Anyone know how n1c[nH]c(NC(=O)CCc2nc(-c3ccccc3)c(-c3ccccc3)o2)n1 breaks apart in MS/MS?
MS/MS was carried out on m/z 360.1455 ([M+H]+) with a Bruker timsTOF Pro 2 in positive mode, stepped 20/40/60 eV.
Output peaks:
Big peaks at m/z 103.055, 276.102 [C18H14NO2+].
Mid-size peaks at m/z 117.070, 206.097 [C15H12N+], 234.092 [C16H12NO+], 360.146 [C20H18N5O2+].
